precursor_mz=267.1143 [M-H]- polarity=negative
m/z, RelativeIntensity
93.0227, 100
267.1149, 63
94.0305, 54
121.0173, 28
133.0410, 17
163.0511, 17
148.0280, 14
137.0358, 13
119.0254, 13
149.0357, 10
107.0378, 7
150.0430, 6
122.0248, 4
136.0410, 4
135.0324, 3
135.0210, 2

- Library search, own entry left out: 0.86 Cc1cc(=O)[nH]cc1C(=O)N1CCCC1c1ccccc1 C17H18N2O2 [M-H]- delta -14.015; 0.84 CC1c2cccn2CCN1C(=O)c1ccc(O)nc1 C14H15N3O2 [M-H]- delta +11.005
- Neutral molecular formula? C16H16N2O2
- Precursor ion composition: C16H15N2O2-
- Molecular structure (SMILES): O=C(c1ccc(O)cn1)N1CCC(c2ccccc2)C1
- Which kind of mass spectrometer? Bruker timsTOF Pro 2
- Which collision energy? 40 eV
- CCS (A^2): 171.1
